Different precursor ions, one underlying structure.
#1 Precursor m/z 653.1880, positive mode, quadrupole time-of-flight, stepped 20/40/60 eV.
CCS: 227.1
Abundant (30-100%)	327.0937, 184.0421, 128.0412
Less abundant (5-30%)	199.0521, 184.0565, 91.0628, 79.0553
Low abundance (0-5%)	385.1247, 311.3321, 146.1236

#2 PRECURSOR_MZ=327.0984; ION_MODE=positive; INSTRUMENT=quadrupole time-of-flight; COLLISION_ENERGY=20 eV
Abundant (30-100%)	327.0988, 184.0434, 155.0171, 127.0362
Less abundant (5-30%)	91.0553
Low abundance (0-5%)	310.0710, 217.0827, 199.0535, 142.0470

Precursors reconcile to 326.0904 from 653.1880 as [2M+H]+, 326.0911 from 327.0984 as [M+H]+.
Which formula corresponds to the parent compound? C15H16F2N2O2S. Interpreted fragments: from the [M+H]+ precursor, 199.0535 C8H11N2O2S+; 184.0434 C8H10NO2S+; 155.0171 C7H7O2S+; 142.0470 C7H6F2N+; 127.0362 C7H5F2+. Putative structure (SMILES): Fc1ccc(F)cc1CNCc1cccc(S(=O)(=O)NC)c1.
